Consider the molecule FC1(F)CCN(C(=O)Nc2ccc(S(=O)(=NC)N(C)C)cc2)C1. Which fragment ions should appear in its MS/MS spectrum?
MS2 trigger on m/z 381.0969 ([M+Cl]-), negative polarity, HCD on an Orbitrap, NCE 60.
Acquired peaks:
strong (>30%): 147.0564 204.0706 92.0503
medium (5-30%): 131.0614 233.0976 66.0345 91.0425 118.0298 41.9981 213.0912 253.1039 212.0841
